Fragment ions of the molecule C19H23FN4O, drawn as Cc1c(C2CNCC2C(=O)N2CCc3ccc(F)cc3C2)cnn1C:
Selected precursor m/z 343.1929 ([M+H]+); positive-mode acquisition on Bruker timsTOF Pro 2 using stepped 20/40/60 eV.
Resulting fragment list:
strong (over 30%): m/z 109.077, 343.193 [C19H24FN4O+]
medium (5 to 30%): m/z 121.077, 123.093, 135.093, 138.103, 150.103, 152.088 [C9H11FN+], 163.088 [C9H11N2O+], 164.088 [C10H11FN+], 192.114 [C10H14N3O+], 314.166 [C18H21FN3O+]
weak (up to 5%): m/z 94.066, 96.045 [C5H6NO+], 135.061 [C9H8F+], 147.092 [C9H11N2+], 150.073 [C9H9FN+], 160.057 [C10H7FN+], 178.067 [C10H9FNO+], 218.097 [C13H13FNO+]
Collision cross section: 181.9
